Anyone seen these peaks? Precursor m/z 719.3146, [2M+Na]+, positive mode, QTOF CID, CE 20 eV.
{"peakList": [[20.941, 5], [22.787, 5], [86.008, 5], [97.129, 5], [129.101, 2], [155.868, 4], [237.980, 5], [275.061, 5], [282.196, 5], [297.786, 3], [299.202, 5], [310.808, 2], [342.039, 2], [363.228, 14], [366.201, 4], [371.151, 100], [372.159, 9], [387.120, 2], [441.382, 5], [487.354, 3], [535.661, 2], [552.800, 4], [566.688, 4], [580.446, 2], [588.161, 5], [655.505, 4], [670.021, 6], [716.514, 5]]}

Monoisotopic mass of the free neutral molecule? 348.1620. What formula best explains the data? C17H24N4O2S. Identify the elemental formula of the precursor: C34H48N8NaO4S2+. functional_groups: aniline nitrogen, sulfonamide, benzene ring, piperazine, pyrazole. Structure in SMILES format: Cc1ccccc1N1CCN(S(=O)(=O)c2cnn(C(C)C)c2)CC1. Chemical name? 1-(2-methylphenyl)-4-{[1-(propan-2-yl)-1H-pyrazol-4-yl]sulfonyl}piperazine.
